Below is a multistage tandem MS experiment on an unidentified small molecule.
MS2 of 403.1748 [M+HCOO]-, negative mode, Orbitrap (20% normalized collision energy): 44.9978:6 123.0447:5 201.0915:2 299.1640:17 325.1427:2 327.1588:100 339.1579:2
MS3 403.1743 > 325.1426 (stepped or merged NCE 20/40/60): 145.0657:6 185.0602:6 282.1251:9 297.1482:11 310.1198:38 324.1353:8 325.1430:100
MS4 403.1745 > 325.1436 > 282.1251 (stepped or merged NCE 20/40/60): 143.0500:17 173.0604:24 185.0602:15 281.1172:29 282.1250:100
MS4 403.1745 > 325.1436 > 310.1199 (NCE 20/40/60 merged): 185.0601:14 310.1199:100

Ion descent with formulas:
C22H27O7- -(C2H6O3)-> C20H21O4- -(C2H3O)-> C18H18O3-
C22H27O7- -(C2H6O3)-> C20H21O4- -(CH3)-> C19H18O4-
1. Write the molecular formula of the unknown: C21H26O5
2. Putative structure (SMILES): CC12C=CC(=O)C=C1CCC1C2C(=O)CC2(C)C1CCC2(O)C(=O)CO
3. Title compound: prednisone
